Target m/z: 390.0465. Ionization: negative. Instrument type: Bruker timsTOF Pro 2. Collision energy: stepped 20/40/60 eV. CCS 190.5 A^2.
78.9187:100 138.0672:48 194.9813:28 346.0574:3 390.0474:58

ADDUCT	[M-H]-
NEUTRAL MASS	391.0532
FORMULA	C17H18BrN3O3
FRAGMENTS	194.9813 C9H8Br-, 138.0672 C6H8N3O-, 78.9187 Br-
NAME	rac-(3R,4S)-4-(4-bromophenyl)-1-(1,3-dimethyl-1H-pyrazole-5-carbonyl)pyrrolidine-3-carboxylic acid
SMILES	Cc1cc(C(=O)N2CC(C(=O)O)C(c3ccc(Br)cc3)C2)n(C)n1
